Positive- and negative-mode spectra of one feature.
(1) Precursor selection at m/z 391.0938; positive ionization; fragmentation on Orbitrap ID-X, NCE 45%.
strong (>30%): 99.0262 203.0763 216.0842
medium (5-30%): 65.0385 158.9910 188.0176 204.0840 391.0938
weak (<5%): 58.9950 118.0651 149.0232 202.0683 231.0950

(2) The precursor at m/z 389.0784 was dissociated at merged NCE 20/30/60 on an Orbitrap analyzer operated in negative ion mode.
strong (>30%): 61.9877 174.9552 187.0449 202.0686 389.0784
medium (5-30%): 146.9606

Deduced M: 390.0865 from 391.0938 as [M+H]+; 390.0857 from 389.0784 as [M-H]-.
1. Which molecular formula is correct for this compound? C19H19FN2O2S2
2. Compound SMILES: c1c(C)cccc1-c1nc(C)c(CCNS(=O)(=O)c2ccccc2F)s1
